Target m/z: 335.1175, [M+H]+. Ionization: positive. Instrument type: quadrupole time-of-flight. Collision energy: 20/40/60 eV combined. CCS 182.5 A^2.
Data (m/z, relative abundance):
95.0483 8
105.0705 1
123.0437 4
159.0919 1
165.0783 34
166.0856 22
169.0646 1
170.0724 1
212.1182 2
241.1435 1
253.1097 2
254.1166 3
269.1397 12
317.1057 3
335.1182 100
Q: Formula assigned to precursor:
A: C15H19N4O3S+
Q: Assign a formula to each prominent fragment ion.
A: 317.1057 C15H17N4O2S+; 165.0783 C7H9N4O+
Q: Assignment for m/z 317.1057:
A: C15H17N4O2S+
Q: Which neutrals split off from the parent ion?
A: H2O (water) to 317.1057
Q: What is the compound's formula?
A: C15H18N4O3S
Q: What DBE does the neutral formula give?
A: 9
Q: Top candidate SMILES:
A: CCc1cccc(S(=O)(=O)Nc2cc3n(n2)CCN(C)C3=O)c1
